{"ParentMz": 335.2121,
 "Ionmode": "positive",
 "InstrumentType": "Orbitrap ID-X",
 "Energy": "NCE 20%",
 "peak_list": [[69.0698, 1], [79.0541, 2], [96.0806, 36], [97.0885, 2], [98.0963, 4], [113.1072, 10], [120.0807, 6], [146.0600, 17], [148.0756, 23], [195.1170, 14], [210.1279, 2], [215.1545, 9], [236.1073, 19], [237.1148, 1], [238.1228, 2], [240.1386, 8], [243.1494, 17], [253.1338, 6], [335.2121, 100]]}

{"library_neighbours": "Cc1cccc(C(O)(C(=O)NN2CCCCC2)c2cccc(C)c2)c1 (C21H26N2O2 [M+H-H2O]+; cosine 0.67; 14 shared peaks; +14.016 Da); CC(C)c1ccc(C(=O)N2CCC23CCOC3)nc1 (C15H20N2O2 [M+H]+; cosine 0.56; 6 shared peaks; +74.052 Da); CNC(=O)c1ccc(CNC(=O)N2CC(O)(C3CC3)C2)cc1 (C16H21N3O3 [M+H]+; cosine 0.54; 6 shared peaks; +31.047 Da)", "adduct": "[M+H-H2O]+", "neutral_mass": "352.2151", "candidate_formulas": "C14H30ClFN6O (+0.1 ppm), C13H30FN6O2P (+0.6 ppm), C22H28N2O2 (+0.9 ppm), C17H31F3N2S (-1.8 ppm), C14H32N4O4S (+2.7 ppm); 15 CHNOPSFCl formulas within 5 ppm", "formula": "C22H28N2O2", "precursor_ion": "C22H27N2O+", "smiles": "Cc1ccc(C(O)(C(=O)NNC2CCCCC2)c2ccc(C)cc2)cc1"}
